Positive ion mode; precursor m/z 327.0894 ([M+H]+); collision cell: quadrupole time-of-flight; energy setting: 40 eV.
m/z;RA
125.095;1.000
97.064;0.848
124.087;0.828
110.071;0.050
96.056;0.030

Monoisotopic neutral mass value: 326.0813
Precursor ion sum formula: C14H14F3N4S+
Determine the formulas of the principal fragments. 125.095 C6H11N3+, 124.087 C6H10N3+, 110.071 C5H8N3+, 97.064 C4H7N3+, 96.056 C4H6N3+
Propose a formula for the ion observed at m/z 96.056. C4H6N3+
The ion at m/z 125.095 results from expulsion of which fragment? C8H3F3NS
What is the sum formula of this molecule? C14H13F3N4S
What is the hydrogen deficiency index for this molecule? 9
Which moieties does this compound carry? nitrile; thioether; benzene ring; trifluoromethyl
Proposed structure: CCn1c(C)nnc1CSc1ccc(C#N)c(C(F)(F)F)c1
Exam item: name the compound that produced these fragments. 4-{[(4-ethyl-5-methyl-4H-1,2,4-triazol-3-yl)methyl]sulfanyl}-2-(trifluoromethyl)benzonitrile
